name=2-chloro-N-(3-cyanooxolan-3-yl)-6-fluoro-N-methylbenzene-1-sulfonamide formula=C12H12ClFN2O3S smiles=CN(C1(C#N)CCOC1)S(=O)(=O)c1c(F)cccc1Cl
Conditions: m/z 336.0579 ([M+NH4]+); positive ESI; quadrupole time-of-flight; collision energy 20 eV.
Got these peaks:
strong [30-100%]:
292.021, 98.061
medium [5-30%]:
100.076, 313.998
weak [0-5%]:
109.077, 319.031, 70.028
Ion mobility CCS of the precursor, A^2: 170.6
